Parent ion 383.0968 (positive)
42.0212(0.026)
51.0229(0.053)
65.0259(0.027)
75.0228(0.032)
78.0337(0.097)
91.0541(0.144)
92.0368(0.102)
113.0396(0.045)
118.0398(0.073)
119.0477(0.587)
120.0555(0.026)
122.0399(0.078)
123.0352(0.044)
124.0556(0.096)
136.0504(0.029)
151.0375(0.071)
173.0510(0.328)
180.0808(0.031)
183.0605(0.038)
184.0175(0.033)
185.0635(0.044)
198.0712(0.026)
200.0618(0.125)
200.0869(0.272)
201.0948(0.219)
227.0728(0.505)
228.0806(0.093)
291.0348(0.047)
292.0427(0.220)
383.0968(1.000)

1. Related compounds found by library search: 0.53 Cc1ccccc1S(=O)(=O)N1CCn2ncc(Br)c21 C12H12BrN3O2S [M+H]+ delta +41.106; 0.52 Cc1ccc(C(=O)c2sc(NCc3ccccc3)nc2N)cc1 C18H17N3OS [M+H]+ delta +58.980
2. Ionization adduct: [M+H]+
3. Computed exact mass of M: 382.0900
4. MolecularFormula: C19H15FN4O2S
5. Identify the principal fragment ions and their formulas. 291.0348 C12H8FN4O2S+, 201.0948 C13H12FN+, 200.0869 C13H11FN+, 124.0556 C7H7FN+, 122.0399 C7H5FN+, 119.0477 C6H5N3+, 118.0398 C6H4N3+, 91.0541 C7H7+
6. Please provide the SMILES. O=S(=O)(c1ccc2nncn2c1)N(Cc1ccccc1)c1cccc(F)c1
7. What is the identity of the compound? N-BENZYL-N-(3-FLUOROPHENYL)-[1,2,4]TRIAZOLO[4,3-A]PYRIDINE-6-SULFONAMIDE
8. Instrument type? Orbitrap ID-X, MSn scans merged into one pseudo-MS2
9. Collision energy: stepped or merged NCE 20/40/45/60
